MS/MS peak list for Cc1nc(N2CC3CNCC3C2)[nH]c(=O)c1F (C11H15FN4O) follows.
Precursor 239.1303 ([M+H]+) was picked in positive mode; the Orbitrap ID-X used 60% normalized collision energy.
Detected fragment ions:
strong (>30%): 170.0723 [C7H9FN3O+] 156.0564 [C6H7FN3O+] 96.0804 [C6H10N+] 44.0493 [C2H6N+] 42.0336 [C2H4N+]
medium (5-30%): 239.1301 [C11H16FN4O+] 208.0879 [C10H11FN3O+] 196.0878 [C9H11FN3O+] 194.0724 [C9H9FN3O+] 144.0565 [C5H7FN3O+] 129.0455 [C5H6FN2O+] 127.0298 [C5H4FN2O+] 114.0346 94.0648 [C6H8N+] 82.0647 [C5H8N+] 80.0491 [C5H6N+] 79.0539 [C6H7+] 69.0695 [C5H9+] 67.0539 [C5H7+]
